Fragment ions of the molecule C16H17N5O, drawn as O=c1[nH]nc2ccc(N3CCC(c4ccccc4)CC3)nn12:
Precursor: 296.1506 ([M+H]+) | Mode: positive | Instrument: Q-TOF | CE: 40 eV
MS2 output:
picco 91.0543: 383 = C7H7+
picco 95.0607: 173
picco 107.0603: 223
picco 108.0586: 234
picco 109.0762: 166
picco 117.0701: 236 = C9H9+
picco 119.0609: 282
picco 164.0575: 359 = C6H6N5O+
picco 198.1287: 476
picco 227.1420: 216
picco 254.1533: 1000
picco 296.1505: 345 = C16H18N5O+
